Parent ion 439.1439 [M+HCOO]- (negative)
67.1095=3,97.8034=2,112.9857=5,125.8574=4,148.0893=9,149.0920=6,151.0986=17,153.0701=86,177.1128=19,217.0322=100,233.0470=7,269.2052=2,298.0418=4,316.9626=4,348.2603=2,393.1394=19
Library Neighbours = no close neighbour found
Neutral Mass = 394.1463
Candidate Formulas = C21H22N4O2S (-1.6 ppm), C29H18N2 (-3.3 ppm), C26H19FN2O (-6.2 ppm), C14H22F3N6O2P (-9.4 ppm); 138 CHNOPSFCl formulas within 10 ppm
Formula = C21H22N4O2S
Fragments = 393.1394 C21H21N4O2S-; 217.0322 C12H9O2S-; 151.0986 C7H11N4-
Groups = sulfonamide, benzene ring, piperidine
Smiles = O=S(=O)(c1ccccc1-c1ccccc1)N1CCC(Nc2cccnn2)CC1
Name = N-(1-{[1,1'-biphenyl]-2-sulfonyl}piperidin-4-yl)pyridazin-3-amine
Instrument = Bruker timsTOF Pro 2
Collision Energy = 40 eV
Ccs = 274.1
